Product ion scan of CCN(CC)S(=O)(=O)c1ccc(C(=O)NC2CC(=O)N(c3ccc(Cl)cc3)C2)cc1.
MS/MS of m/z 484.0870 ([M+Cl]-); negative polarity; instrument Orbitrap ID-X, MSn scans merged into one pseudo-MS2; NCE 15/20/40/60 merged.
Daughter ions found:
# LARGE (> 30 %)
41.9984 [CNO-] 192.0221 [C10H7ClNO-] 448.1096 [C21H23ClN3O4S-]
# MEDIUM (5–30 %)
117.0221 136.0437 [C4H10NO2S-] 139.9937 255.0806 [C11H15N2O3S-]
